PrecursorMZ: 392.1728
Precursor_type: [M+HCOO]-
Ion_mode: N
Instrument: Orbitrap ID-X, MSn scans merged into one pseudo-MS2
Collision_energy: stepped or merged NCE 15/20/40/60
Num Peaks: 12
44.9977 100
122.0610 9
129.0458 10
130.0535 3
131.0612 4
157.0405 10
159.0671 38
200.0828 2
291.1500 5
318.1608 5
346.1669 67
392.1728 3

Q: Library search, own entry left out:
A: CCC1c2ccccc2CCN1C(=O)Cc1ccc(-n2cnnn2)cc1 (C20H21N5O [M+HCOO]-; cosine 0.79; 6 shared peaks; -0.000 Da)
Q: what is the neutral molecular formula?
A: C20H21N5O
Q: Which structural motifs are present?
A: amide, benzene ring
Q: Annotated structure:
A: CC1(c2ccccc2)CC(NC(=O)Cc2ccc(-n3cnnn3)cc2)C1
